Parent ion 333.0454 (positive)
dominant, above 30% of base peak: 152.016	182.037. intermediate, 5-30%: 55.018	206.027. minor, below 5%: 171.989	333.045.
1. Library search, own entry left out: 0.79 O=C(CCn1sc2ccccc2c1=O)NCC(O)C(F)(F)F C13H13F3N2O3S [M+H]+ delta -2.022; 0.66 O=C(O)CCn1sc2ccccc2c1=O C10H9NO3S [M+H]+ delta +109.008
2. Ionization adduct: [M+H]+
3. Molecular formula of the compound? C16H13ClN2O2S
4. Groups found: amide; thioether; benzene ring; aryl chloride
5. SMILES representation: O=C(CCSc1nc2ccccc2o1)Nc1ccccc1Cl
6. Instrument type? Orbitrap ID-X
7. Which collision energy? NCE 20
